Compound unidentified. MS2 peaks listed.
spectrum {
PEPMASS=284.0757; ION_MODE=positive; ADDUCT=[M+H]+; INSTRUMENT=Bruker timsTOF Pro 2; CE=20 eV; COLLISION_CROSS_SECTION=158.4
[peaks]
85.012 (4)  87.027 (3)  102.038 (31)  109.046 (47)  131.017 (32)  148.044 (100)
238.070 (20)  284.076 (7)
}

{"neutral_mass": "283.0678", "precursor_ion": "C13H15FNO3S+", "fragments": "238.070 C12H13FNOS+, 148.044 C5H10NO2S+, 109.046 C7H6F+, 102.038 C4H8NS+, 87.027 C4H7S+", "neutral_losses": "CH2O2 (formic acid (or H2O + CO)) to 238.070", "diagnostic_ions": "109.046 = fluorobenzyl", "formula": "C13H14FNO3S", "rdbe": "7", "groups": "carboxylic acid, amide, thioether, benzene ring, aryl fluoride", "smiles": "O=C(Cc1ccc(F)cc1)NC1(C(=O)O)CCSC1"}
